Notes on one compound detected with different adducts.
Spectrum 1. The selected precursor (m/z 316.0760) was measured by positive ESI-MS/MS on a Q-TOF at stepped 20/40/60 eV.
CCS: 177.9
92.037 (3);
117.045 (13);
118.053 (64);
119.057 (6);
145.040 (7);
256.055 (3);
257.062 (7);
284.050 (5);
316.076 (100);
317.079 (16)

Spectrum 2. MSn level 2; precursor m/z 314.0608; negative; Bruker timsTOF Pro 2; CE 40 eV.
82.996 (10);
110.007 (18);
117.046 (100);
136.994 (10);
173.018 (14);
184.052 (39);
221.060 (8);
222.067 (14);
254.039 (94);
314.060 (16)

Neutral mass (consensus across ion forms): 315.0687 from 316.0760 as [M+H]+, 315.0681 from 314.0608 as [M-H]-
Q: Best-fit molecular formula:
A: C15H13N3O3S
Q: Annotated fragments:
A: from the [M+H]+ precursor, 284.050 C14H10N3O2S+; 256.055 C13H10N3OS+; 145.040 C8H5N2O+; 118.053 C7H6N2+; 117.045 C7H5N2+
Q: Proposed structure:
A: COC(=O)c1sc(NC(=O)c2ccc3nccn3c2)cc1C
Q: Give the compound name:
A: methyl 5-{imidazo[1,2-a]pyridine-6-amido}-3-methylthiophene-2-carboxylate
